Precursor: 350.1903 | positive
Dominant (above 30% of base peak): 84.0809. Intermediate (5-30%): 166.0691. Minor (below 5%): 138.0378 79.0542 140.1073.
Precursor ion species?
[M+H]+
Formula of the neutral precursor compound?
C18H27N3O2S
Major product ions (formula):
166.0691 C9H12NS+; 138.0378 C7H8NS+; 84.0809 C5H10N+
What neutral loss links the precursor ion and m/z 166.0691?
C9H16N2O2
Index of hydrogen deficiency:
7
SMILES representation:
CCC(=O)N1CCCCC1C(=O)NC(C)c1nc2c(s1)CCCC2
Instrument:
Bruker timsTOF Pro 2
Collision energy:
60 eV
CCS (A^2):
181.8
